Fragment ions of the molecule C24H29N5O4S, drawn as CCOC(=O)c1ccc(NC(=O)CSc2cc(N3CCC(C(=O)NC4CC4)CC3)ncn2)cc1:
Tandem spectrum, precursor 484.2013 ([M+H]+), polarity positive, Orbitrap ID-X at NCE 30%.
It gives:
strong (>30%): 319.1222
medium (5-30%): 58.0647 385.1402
weak (<5%): 367.1294 484.2014
